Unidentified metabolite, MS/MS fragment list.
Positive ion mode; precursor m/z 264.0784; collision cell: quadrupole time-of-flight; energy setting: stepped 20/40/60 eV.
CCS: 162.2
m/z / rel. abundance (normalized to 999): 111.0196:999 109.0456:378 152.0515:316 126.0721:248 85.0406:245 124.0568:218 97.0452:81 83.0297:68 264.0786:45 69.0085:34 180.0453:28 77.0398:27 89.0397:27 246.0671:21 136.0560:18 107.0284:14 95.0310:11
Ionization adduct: [M+H]+. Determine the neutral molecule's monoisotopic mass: 263.0706. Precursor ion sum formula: C12H11FN3O3+. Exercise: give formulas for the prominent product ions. 152.0515 C8H7FNO+, 126.0721 C7H9FN+, 109.0456 C7H6F+. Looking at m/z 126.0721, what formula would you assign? C7H9FN+. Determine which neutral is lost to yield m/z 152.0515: C4H4N2O2. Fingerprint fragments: 109.0456 = fluorobenzyl. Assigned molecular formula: C12H10FN3O3. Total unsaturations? 9. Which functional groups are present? amide, benzene ring, aryl fluoride. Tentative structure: Cc1cc(F)cc(NC(=O)C(=O)Nc2ccon2)c1.
